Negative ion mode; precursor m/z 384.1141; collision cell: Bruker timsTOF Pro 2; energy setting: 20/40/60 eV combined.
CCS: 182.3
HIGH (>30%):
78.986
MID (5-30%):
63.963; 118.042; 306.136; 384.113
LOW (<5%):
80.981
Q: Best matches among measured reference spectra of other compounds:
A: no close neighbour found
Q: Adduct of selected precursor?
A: [M-H]-
Q: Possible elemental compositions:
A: C18H19N5O3S (+1.3 ppm), C10H23N7O5S2 (+3.0 ppm), C13H20ClN9OS (+3.6 ppm), C17H23NO7S (+4.8 ppm), C11H20FN5O9 (-8.1 ppm); 122 CHNOPSFCl formulas within 10 ppm
Q: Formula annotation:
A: C18H19N5O3S
Q: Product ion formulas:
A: 306.136 C17H16N5O-, 118.042 C6H4N3-, 78.986 CH3O2S-, 63.963 O2S-
Q: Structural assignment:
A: CS(=O)(=O)N1Cc2ccccc2CC1C(=O)NCc1nnc2ccccn12
